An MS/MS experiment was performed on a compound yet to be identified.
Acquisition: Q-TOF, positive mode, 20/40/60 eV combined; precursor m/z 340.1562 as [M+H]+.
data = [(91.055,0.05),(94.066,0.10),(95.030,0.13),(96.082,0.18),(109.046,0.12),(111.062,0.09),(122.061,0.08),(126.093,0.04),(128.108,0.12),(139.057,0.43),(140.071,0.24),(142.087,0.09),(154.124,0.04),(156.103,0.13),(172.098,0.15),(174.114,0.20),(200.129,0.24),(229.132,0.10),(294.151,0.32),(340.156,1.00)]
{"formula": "C17H22FNO5", "smiles": "COCC1(C(=O)O)CCN(C(=O)C(C)Oc2cccc(F)c2)CC1", "name": "1-[2-(3-fluorophenoxy)propanoyl]-4-(methoxymethyl)piperidine-4-carboxylic acid"}
